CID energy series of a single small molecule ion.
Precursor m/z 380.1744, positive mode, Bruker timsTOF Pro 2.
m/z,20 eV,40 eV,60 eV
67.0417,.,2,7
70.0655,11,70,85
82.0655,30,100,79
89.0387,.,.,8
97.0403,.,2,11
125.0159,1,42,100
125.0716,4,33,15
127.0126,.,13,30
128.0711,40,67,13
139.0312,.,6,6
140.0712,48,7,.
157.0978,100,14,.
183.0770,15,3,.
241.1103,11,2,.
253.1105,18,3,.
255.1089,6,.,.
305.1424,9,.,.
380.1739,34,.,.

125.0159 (C7H6Cl+) becomes the base peak at high energy, while 157.0978 (C7H13N2O2+) holds that role at low energy.
ADDUCT: [M+H]+
FRAGMENTS: 253.1105 C13H18ClN2O+; 241.1103 C12H18ClN2O+; 183.0770 C8H11N2O3+; 157.0978 C7H13N2O2+; 140.0712 C7H10NO2+; 128.0711 C6H10NO2+; 125.0716 C6H9N2O+; 125.0159 C7H6Cl+
FORMULA: C19H26ClN3O3
SMILES: CC(C)C(CNC(=O)N1CCC2(CC1)NC(=O)CO2)c1ccc(Cl)cc1
